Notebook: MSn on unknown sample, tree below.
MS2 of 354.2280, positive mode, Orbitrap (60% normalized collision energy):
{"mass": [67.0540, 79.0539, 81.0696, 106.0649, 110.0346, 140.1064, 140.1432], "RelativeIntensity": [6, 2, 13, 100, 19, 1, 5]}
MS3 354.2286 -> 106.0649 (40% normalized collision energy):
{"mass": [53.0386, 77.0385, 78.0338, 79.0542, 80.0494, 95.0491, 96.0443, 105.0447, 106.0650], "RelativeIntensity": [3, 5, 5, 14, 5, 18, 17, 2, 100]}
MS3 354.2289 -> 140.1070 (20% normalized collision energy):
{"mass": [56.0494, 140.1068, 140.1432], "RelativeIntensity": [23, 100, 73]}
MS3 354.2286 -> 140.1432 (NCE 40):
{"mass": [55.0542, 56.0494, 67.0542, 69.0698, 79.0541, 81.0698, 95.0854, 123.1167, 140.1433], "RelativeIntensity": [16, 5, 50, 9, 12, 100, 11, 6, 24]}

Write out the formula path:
C20H28N5O+ -(C13H20N4O)-> C7H8N+
C20H28N5O+ -(C12H14N4)-> C8H14NO+
C20H28N5O+ -(C11H10N4O)-> C9H18N+
How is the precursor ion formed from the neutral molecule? [M+H]+. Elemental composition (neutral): C20H27N5O. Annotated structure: CC1CCN(C(=O)Nc2ccn(CCc3ccncc3)n2)CC12CCC2.
